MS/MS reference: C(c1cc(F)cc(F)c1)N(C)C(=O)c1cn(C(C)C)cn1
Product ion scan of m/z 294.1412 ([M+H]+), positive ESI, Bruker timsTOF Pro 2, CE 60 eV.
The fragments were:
68.0136  3 C3H2NO+ / 95.0243  100 C4H3N2O+ / 101.0199  2 / 127.0362  13 C7H5F2+ / 137.0718  3 C7H9N2O+
